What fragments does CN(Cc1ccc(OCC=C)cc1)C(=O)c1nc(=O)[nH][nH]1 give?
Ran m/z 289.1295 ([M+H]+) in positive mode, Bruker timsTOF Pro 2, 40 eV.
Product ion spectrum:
[
91.0557|33;
105.0716|12;
107.0508|63;
107.0615|8;
117.0708|14;
119.0865|39;
127.0565|9;
128.0635|11;
129.0719|13;
132.0577|13;
147.0816|100
]
Collision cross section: 257.7
